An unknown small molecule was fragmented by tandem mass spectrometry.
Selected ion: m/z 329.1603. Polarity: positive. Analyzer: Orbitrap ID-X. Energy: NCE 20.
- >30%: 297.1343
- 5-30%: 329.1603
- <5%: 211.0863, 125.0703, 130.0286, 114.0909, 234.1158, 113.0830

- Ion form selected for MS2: [M+H]+
- Detected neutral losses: CH4O (methanol) to 297.1343
- Top-ranked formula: C17H20N4O3
- Identify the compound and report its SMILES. COCCN1C(=O)NC2CN(C(=O)c3cccc(C#N)c3)CCC21
- What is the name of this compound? 3-[(3aR,7aS)-1-(2-methoxyethyl)-2-oxo-octahydro-1H-imidazo[4,5-c]pyridine-5-carbonyl]benzonitrile
